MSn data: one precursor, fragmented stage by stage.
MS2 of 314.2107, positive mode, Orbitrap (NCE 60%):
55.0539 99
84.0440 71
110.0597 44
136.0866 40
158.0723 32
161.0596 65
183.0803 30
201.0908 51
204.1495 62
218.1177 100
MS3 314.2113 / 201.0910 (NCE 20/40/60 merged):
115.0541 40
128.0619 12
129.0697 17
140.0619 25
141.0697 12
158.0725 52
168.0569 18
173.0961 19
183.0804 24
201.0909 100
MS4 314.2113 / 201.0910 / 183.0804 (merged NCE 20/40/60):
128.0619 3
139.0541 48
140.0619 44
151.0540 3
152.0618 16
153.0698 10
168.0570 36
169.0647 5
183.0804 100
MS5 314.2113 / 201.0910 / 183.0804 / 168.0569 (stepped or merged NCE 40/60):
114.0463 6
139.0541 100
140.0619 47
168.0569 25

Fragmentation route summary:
C20H28NO2+, minus C7H15N gives C13H13O2+, minus H2O gives C13H11O+, minus CH3 gives C12H8O+
Which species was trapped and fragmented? [M+H]+
Elemental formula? C20H27NO2
Assigned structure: COc1ccc(C2CC(=O)C=C(NC3CCCCCC3)C2)cc1
